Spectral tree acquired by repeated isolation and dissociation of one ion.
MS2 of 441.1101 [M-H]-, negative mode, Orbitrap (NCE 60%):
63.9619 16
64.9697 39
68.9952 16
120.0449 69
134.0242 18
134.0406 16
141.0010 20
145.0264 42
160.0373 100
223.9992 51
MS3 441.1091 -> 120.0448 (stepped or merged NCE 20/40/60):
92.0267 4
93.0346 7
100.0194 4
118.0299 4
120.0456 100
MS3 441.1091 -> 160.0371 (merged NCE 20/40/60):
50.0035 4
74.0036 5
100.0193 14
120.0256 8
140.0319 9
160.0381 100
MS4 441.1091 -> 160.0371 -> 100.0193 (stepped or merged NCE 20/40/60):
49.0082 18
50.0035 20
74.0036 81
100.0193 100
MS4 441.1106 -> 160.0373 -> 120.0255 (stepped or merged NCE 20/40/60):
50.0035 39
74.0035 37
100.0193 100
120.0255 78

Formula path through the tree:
C20H20F3N2O4S- -(C13H14F3NO3S)-> C7H6NO-
Q: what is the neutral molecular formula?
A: C20H21F3N2O4S
Q: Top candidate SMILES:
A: CCOc1ccc(N2CC(CNS(=O)(=O)c3ccccc3C(F)(F)F)CC2=O)cc1
